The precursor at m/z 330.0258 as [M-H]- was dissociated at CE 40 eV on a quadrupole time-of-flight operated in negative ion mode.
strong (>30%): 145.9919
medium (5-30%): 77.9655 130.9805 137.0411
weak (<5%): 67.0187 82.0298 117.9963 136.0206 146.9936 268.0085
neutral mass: 331.0326
precursor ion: C13H10F2NO5S-
fragments: 145.9919 C4H4NO3S-, 137.0411 C8H6FO-, 130.9805 C4H3O3S-, 77.9655 NO2S-
formula: C13H11F2NO5S
smiles: O=C(O)CC(NS(=O)(=O)c1ccoc1)c1ccc(F)cc1F
